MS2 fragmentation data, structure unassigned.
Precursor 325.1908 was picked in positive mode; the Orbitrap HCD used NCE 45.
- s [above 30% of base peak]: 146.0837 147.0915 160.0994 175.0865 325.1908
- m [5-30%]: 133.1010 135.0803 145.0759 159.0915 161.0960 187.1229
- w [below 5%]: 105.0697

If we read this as [M+H]+, the neutral should be 325.1908 - 1.0073 = 324.1835 Da.
5 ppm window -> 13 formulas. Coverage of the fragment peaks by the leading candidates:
C20H24N2O2 -0.8 ppm, 100%
C13H21FN8O +4.0 ppm, 100%
C17H25FN2O3 -4.3 ppm, 100%
Coverage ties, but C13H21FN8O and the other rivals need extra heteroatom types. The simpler C20H24N2O2 is right (-0.8 ppm; RDBE 10).
Consistent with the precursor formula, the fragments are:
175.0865 C10H11N2O+, loss of C10H14O
160.0994 C10H12N2+, loss of C10H13O2
147.0915 C9H11N2+, loss of C11H14O2
146.0837 C9H10N2+, loss of C11H15O2
145.0759 C9H9N2+, loss of C11H16O2
Likely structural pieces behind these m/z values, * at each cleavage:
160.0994 *Cn1c(CC)nc2ccccc21
147.0915 *n1c(CC)nc2ccccc21
146.0837 *n1c(CC)nc2ccccc21
145.0759 *n1c(CC)nc2ccccc21
The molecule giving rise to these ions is CCc1nc2ccccc2n1CC(O)COc1ccc(C)c(C)c1 (C20H24N2O2).
